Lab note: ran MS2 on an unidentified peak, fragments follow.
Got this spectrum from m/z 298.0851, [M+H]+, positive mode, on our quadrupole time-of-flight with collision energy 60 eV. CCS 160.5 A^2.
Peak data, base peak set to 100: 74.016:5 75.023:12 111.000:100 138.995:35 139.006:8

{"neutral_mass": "297.0768", "precursor_ion": "C14H17ClNO4+", "fragments": "139.006 C9HNO+, 138.995 C7H4ClO+, 111.000 C6H4Cl+, 75.023 C6H3+, 74.016 C6H2+", "formula": "C14H16ClNO4", "rdbe": "7", "groups": "carboxylic acid; amide; benzene ring; aryl chloride", "smiles": "O=C(O)CN(C(=O)c1ccccc1Cl)C1CCOCC1"}
